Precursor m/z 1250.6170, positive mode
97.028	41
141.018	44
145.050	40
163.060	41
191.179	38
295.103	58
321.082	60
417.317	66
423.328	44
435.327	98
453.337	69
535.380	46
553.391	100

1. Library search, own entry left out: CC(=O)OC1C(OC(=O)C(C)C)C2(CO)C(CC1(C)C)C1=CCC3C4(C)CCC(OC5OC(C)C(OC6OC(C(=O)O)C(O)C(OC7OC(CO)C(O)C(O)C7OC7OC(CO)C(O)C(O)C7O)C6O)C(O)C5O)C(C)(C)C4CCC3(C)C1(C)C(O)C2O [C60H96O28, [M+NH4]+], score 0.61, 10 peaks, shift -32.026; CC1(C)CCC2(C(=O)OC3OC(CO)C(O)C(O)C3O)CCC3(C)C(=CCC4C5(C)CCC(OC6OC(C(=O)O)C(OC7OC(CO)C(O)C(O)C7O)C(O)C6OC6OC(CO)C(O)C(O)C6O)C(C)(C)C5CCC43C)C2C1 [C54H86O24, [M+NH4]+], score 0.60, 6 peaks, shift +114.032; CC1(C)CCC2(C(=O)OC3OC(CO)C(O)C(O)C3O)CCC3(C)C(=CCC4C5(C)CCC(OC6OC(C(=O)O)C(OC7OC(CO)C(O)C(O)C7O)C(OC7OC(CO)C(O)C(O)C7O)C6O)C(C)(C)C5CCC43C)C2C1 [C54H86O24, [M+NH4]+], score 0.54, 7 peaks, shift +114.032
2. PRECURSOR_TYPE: [M+NH4]+
3. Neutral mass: 1232.5826
4. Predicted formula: C59H92O27
5. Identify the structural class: Lipids and lipid-like molecules > Prenol lipids > Terpene glycosides
6. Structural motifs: carboxylic acid; ester; alcohol; glycoside
7. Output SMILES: CC=C(C)C(=O)OC1C(OC(C)=O)C2(CO)C(CC1(C)C)C1=CCC3C4(C)CCC(OC5OC(C(=O)O)C(O)C(OC6OCC(O)C(OC7OCC(O)C(O)C7O)C6O)C5OC5OC(CO)C(O)C(O)C5O)C(C)(C)C4CCC3(C)C1(C)C(O)C2O
8. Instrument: Orbitrap ID-X
9. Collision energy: stepped or merged NCE 15/20/60
